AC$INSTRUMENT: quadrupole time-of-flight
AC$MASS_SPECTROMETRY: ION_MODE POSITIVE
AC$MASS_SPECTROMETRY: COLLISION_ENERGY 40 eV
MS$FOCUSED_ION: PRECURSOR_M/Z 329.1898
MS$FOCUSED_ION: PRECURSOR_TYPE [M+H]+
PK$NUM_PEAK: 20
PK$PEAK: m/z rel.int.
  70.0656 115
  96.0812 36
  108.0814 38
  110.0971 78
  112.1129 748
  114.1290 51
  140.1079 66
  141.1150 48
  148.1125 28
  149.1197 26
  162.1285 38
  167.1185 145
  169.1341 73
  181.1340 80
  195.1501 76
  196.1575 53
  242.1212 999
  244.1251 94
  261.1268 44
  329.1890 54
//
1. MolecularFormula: C16H28N2O3S
2. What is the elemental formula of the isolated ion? C16H29N2O3S+
3. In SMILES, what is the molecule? C1CC2(CCC2)S(=O)(=O)CCN1C1CCCN(C(C)C)C1=O
4. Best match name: 8-[2-oxo-1-(propan-2-yl)piperidin-3-yl]-5lambda6-thia-8-azaspiro[3.6]decane-5,5-dione
